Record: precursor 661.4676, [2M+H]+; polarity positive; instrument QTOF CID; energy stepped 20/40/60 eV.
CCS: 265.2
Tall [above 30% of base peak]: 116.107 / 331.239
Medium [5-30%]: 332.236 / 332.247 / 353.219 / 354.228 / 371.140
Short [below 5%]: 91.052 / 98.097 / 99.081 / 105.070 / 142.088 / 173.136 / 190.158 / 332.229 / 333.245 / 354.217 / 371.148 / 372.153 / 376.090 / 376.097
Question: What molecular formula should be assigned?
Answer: C20H30N2O2
Question: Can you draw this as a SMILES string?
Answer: C1COCC1CCNC(=O)NC(C)C1(c2ccccc2)CCCC1
